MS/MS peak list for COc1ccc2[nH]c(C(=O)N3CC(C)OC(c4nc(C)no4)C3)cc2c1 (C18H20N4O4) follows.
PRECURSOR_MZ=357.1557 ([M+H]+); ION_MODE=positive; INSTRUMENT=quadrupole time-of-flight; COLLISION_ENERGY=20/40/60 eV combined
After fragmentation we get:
{"Mz": [83.024, 119.050, 146.061, 174.056, 210.087, 357.156], "intensity": [21, 283, 270, 999, 42, 33], "label": ["C3H3N2O+", "", "C9H8NO+", "C10H8NO2+", "C9H12N3O3+", "C18H21N4O4+"]}
